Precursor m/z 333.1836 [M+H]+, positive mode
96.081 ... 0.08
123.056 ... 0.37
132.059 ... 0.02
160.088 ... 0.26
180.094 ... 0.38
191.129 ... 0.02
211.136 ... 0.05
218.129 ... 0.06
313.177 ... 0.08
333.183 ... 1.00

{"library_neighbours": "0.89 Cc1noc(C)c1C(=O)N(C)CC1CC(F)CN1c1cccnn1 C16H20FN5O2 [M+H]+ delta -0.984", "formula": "C16H21FN6O", "fragments": "313.177 C16H21N6O+, 180.094 C9H11FN3+, 123.056 C6H7N2O+", "rdbe": "9", "smiles": "n1cnccc1N1CC(F)CC1CN(C)C(=O)c1cc(CC)n[nH]1", "instrument": "Bruker timsTOF Pro 2", "collision_energy": "20/40/60 eV combined", "ccs": "179.0"}
